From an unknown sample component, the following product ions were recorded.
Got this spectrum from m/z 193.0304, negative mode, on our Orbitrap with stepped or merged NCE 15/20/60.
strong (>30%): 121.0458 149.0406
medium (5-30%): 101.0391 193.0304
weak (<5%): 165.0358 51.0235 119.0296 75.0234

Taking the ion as [M-H]-, the neutral mass is 193.0304 + 1.0073 = 194.0377 Da.
6 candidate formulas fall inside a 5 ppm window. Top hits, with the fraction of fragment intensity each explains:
C8H9F3S -0.2 ppm, 47%
C10H7FO3 -1.3 ppm, 100%
C5H8ClFN4O +3.1 ppm, 11%
C13H6O2 +4.6 ppm, 11%
Flag: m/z 149.0406 has no C8H9F3S-derived formula; C10H7FO3 gives C9H6FO-.
Record: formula C10H7FO3; mass accuracy -1.3 ppm; RDBE 7; chosen by fragment support.
Given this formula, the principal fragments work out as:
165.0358 C9H6FO2-, loss of carbon monoxide (CO)
149.0406 C9H6FO-, loss of carbon dioxide (CO2)
121.0458 C8H6F-, loss of C2O3
101.0391 C8H5-, loss of C2HFO3
Identified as Cc1c(C(=O)O)oc2c(F)cccc12 (molecular formula C10H7FO3).
